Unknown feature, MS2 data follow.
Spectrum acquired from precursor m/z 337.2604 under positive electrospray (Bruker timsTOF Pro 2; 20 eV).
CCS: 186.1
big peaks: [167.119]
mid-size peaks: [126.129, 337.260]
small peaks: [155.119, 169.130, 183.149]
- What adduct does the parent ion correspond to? [M+H]+
- How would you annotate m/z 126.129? C8H16N+
- Predicted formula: C18H32N4O2
- Please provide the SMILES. COCCn1nc(C)c(CNC(=O)C(C(C)C)N2CCCC2)c1C
- Compound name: N-{[1-(2-methoxyethyl)-3,5-dimethyl-1H-pyrazol-4-yl]methyl}-3-methyl-2-(pyrrolidin-1-yl)butanamide
